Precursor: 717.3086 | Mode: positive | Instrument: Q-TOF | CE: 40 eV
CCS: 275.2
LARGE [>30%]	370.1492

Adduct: [2M+Na]+
Formula: C16H21N5O4
Precursor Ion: C32H42N10NaO8+
